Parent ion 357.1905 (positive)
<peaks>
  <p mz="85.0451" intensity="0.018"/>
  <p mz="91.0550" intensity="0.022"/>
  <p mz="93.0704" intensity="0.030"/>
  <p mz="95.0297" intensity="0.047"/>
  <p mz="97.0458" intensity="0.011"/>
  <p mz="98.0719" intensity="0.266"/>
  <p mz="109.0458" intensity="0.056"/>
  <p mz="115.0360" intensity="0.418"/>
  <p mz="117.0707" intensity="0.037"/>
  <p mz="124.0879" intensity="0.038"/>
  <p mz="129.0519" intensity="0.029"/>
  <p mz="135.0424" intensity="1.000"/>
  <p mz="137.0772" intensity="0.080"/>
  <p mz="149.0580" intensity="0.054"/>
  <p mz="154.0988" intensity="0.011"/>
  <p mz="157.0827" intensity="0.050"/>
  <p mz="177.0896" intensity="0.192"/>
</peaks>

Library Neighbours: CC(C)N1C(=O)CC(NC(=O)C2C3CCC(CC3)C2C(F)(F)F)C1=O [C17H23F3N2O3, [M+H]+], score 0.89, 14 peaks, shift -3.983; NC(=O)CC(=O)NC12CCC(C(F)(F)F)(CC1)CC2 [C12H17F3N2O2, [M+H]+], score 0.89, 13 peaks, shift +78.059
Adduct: [M+H]+
Neutral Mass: 356.1824
Formula: C17H23F3N4O
Smiles: Cc1nc(C)n(C2CN(C(=O)C3C4CCC(CC4)C3C(F)(F)F)C2)n1
Instrument: Bruker timsTOF Pro 2
Collision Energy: 60 eV
Ccs: 185.5
